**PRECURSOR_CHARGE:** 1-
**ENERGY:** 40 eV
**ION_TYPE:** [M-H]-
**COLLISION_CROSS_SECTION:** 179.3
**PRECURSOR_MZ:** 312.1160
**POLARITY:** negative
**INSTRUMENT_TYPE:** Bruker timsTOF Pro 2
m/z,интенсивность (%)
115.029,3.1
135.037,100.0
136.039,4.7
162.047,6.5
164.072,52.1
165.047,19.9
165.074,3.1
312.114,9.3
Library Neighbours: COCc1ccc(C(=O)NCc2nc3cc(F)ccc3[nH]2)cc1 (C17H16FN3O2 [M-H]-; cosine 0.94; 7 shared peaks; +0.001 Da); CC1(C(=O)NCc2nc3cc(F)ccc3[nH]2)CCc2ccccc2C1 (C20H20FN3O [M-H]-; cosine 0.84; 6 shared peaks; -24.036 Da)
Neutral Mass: 313.1227
Formula: C17H16FN3O2
Fragments: 164.072 C9H10NO2-; 162.047 C8H5FN3-; 135.037 C7H4FN2-
Smiles: COCc1cccc(C(=O)NCc2nc3cc(F)ccc3[nH]2)c1
